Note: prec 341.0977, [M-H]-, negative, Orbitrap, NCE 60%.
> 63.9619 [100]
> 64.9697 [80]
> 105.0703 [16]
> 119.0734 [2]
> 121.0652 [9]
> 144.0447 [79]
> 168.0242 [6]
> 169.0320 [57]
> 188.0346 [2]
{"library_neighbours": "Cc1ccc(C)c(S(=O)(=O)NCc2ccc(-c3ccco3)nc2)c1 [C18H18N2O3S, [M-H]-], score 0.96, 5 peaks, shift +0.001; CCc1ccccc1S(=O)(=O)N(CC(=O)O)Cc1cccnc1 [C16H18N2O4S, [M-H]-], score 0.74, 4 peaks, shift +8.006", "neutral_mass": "342.1038", "candidate_formulas": "C13H13F3N6O2 (-0.7 ppm), C13H21F3N2OS2 (+0.7 ppm), C18H18N2O3S (+3.4 ppm), C18H18F4S (-4.6 ppm), C13H24FO5PS (-4.8 ppm); 41 CHNOPSFCl formulas within 5 ppm", "formula": "C18H18N2O3S", "rdbe": "11", "smiles": "c1cc(S(=O)(=O)NCc2cncc(-c3ccco3)c2)cc(C)c1C"}
